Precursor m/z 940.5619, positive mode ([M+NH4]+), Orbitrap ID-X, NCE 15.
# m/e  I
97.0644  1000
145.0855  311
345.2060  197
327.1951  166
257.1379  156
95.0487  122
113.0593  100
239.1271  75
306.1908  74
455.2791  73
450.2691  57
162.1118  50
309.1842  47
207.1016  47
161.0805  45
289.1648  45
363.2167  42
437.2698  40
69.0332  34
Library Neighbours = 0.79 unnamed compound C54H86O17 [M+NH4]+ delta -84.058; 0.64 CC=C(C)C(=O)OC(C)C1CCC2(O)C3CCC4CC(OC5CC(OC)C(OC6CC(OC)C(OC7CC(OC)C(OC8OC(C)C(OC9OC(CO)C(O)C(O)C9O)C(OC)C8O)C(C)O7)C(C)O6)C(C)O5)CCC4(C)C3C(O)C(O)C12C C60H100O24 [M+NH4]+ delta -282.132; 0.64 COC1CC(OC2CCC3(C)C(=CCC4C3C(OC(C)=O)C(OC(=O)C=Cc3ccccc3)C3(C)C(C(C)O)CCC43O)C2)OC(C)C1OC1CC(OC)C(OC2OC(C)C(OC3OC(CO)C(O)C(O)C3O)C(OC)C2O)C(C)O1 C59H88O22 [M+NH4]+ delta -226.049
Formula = C49H78O16
Fragments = 257.1379 C13H21O5+; 145.0855 C7H13O3+; 97.0644 C6H9O+
Class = Lipids and lipid-like molecules / Steroids and steroid derivatives
Smiles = COC1CC(OC2C(C)OC(OC3C(C)OC(OC4CCC5(C)C(=CCC6(O)C5CC(OC(=O)C=C(C)C(C)C)C5(C)C(O)(C(C)=O)CCC65O)C4)CC3OC)CC2OC)OC(C)C1O
Name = Qingyangshengenin B
Main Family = Apocynaceae
